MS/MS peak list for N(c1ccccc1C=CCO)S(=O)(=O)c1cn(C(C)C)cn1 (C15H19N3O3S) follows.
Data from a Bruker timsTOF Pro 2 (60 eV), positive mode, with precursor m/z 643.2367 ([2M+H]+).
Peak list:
130.065:100 C9H8N+
131.073:39 C9H9N+
157.042:3 C6H9N2OS+
198.103:5
240.150:11
CCS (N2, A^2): 238.9
